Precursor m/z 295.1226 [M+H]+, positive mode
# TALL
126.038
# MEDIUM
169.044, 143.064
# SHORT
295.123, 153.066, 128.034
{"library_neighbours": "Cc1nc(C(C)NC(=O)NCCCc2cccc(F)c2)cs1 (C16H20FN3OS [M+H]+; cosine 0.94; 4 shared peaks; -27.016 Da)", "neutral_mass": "294.1150", "formula": "C13H18N4O2S", "groups": "urea, thiazole", "smiles": "c1(C)noc(CC)c1NC(=O)NC(C)c1ncc(C)s1", "instrument": "Bruker timsTOF Pro 2", "collision_energy": "20 eV", "ccs": "167.7"}
